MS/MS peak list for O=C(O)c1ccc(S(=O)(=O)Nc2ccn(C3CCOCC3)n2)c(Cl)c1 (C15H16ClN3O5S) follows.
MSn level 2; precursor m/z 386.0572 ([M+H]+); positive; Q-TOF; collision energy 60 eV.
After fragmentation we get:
Tall	83.0483 [C5H7O+], 94.0404 [C4H4N3+], 99.0000, 165.0223, 202.9567 [C7H4ClO3S+]
Medium	67.0547 [C5H7+], 82.0403 [C3H4N3+], 95.0478 [C6H7O+], 96.0559 [C4H6N3+], 129.0452, 146.9683 [C5H4ClOS+], 152.0030, 154.9899 [C7H4ClO2+], 157.0622, 163.9904, 174.9616 [C6H4ClO2S+], 183.0410, 208.0169, 209.0105
Short	196.0160
